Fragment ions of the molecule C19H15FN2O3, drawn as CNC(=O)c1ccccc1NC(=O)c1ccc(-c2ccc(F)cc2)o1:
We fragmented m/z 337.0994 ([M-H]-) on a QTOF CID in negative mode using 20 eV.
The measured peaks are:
       m/z       RA %      label
   175.051        100  C9H7N2O2-
   337.100         55 C19H14FN2O3-
   319.090         12 C19H12FN2O2-
   161.041         12   C10H6FO-
Ion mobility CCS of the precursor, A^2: 179.8
